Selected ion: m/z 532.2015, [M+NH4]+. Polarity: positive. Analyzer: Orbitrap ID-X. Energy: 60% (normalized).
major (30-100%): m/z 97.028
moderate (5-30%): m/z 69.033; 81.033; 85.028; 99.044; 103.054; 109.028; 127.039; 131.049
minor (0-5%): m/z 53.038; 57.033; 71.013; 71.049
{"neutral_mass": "514.1686", "precursor_ion": "C23H34NO13+", "fragments": "131.049 C9H7O+; 97.028 C5H5O2+; 85.028 C4H5O2+; 81.033 C5H5O+; 69.033 C4H5O+", "formula": "C23H30O13", "rdbe": "9", "class": "Cinnamic acids and derivatives / Cinnamic acid esters", "groups": "ester; alcohol; glycoside; benzene ring", "smiles": "CC(=O)OCC1OC(OC2(CO)OC(CO)C(OC(=O)C=Cc3ccccc3)C2O)C(O)C(O)C1O"}
